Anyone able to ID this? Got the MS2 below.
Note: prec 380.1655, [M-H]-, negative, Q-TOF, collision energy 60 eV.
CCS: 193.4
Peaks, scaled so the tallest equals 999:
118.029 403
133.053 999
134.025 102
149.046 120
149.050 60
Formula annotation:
C18H27N3O4S
Functional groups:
amide, sulfonamide, benzene ring
Annotated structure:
CC(=O)Nc1ccc(S(=O)(=O)N(C)CC(=O)NC2CCCCCC2)cc1
